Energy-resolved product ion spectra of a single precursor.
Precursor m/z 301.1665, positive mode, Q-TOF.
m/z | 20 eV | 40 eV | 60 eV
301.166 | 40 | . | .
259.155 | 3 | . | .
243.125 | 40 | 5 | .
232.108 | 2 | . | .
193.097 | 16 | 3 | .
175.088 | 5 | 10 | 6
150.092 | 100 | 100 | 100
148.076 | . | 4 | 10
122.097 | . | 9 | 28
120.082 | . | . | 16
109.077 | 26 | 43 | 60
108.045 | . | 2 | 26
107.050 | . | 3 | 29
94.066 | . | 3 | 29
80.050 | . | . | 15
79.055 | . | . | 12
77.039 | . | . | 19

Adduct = [M+H-CH3OH]+
Fragments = 243.125 C13H15N4O+; 193.097 C10H13N2O2+; 175.088 C10H11N2O+; 150.092 C9H12NO+; 122.097 C8H12N+; 120.082 C8H10N+; 109.077 C6H9N2+; 108.045 C6H6NO+
Formula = C17H24N4O3
Smiles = COCc1ccc(C2CCCN2C(=O)NCCc2ccnn2C)o1
